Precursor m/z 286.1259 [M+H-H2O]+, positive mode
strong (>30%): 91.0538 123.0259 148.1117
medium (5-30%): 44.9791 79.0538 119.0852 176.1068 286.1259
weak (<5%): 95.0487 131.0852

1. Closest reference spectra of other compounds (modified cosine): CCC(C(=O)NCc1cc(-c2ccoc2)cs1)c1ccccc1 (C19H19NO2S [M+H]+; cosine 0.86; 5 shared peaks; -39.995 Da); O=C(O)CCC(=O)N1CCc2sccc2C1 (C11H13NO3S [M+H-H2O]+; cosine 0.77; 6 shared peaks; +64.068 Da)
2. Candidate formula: C17H21NO2S
3. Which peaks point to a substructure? 91.0538 = benzyl/tropylium
4. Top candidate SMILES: CCC(C(=O)NCCC(O)c1cccs1)c1ccccc1
5. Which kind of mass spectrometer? Orbitrap ID-X
6. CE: NCE 15/20/60 merged
